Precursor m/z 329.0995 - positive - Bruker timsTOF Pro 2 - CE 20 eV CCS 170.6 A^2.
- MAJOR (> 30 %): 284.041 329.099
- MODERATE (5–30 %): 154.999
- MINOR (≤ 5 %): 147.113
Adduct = [M+H]+
Formula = C14H20N2O3S2
Neutral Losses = C2H7N (dimethylamine or ethylamine) to 284.041
Smiles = CN(C)CCN(CC(=O)O)C(=O)C1SCCc2sccc21
